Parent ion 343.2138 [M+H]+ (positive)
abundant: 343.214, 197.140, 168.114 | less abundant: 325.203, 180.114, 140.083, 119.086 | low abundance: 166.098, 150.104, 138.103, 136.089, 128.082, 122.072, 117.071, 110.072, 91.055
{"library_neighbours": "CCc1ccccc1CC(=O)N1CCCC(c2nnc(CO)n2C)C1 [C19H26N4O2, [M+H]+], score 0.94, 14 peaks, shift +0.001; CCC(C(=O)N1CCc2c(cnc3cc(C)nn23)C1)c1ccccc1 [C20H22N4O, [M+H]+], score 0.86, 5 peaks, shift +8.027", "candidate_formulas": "C19H26N4O2 (+2.8 ppm), C14H32FN2O4P (-5.4 ppm), C12H31FN6S2 (+8.6 ppm), C9H30N10S2 (-9.1 ppm); 33 CHNOPSFCl formulas within 10 ppm", "formula": "C19H26N4O2", "neutral_losses": "H2O (water) to 325.203", "diagnostic_ions": "91.055 = benzyl/tropylium", "smiles": "Cc1ccc(C)c(CC(=O)N2CCCC(c3nnc(CO)n3C)C2)c1", "instrument": "Bruker timsTOF Pro 2", "collision_energy": "20/40/60 eV combined", "ccs": "179.6"}
